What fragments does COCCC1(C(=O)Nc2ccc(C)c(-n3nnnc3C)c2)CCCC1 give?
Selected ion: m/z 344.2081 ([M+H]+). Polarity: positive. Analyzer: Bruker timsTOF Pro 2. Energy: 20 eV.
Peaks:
{67.0542 26, 95.0856 999, 127.1122 111, 155.1072 42, 160.0878 25, 162.1035 39, 172.0875 129, 173.0717 37, 174.1014 38, 188.0818 26, 284.1762 401, 301.1903 64, 316.2007 22, 344.2078 383}
CCS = 190.8
